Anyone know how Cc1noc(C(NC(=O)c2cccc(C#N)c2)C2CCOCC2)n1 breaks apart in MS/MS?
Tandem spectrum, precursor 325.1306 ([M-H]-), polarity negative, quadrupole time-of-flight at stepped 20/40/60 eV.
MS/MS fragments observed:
m/z (Th) | RelativeIntensity
102.035 | 300
110.036 | 38
110.061 | 36
145.041 | 333
156.033 | 311
179.082 | 25
211.088 | 109
241.099 | 999
284.105 | 440
325.132 | 430
CCS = 183.9
